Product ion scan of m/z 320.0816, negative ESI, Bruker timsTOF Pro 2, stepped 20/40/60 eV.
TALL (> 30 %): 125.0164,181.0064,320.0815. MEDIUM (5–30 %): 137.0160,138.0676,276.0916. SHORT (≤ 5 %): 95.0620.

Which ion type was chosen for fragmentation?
[M-H]-
Which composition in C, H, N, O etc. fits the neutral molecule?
C15H16ClN3O3
Propose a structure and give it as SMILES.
Cc1cc(C(=O)NC(Cc2cccc(Cl)c2)C(=O)O)nn1C
